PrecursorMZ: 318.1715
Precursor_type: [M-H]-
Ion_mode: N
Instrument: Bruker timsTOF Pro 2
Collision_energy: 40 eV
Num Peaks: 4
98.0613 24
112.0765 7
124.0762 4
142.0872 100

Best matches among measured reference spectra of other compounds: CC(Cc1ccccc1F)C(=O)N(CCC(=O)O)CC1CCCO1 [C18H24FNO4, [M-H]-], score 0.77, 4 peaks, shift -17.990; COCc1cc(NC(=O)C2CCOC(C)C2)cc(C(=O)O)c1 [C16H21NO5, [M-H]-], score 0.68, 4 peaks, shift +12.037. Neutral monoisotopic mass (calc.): 319.1784. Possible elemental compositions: C18H25NO4 (+1.3 ppm), C15H26FNO5 (-2.3 ppm), C16H30FNS2 (-5.0 ppm), C13H25F4NO3 (+5.4 ppm); 20 CHNOPSFCl formulas within 10 ppm. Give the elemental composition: C18H25NO4. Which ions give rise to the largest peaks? 142.0872 C7H12NO2-, 124.0762 C7H10NO-, 112.0765 C6H10NO-, 98.0613 C5H8NO-. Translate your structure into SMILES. CCC(CNC(=O)C1CCOC(C)C1)(C(=O)O)c1ccccc1.
